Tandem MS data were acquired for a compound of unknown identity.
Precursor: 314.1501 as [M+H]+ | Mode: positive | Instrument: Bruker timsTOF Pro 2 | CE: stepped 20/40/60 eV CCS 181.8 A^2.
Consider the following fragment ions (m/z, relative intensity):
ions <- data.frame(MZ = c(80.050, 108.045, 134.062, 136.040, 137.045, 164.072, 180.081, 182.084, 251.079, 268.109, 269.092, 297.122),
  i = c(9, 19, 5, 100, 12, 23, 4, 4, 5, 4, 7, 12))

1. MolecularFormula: C17H19N3O3
2. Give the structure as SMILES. CCOc1nc(C)ccc1C(=O)Nc1cc(C(N)=O)ccc1C
